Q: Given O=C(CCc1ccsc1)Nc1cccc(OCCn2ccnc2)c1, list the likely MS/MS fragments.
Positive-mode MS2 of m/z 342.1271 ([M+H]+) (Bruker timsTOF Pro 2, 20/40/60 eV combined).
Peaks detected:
68.0373 16 C3H4N2+
69.0452 4 C3H5N2+
91.0547 6 C7H7+
92.0499 3 C6H6N+
93.0578 4 C6H7N+
95.0608 6 C5H7N2+
96.0686 10 C5H8N2+
97.0110 28 C5H5S+
108.0814 4 C7H10N+
111.0268 9 C6H7S+
118.0657 4 C8H8N+
121.0110 2 C7H5S+
136.0762 22 C8H10NO+
204.1139 49 C11H14N3O+
324.1179 4 C18H18N3OS+
342.1280 100 C18H20N3O2S+
CCS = 173.0
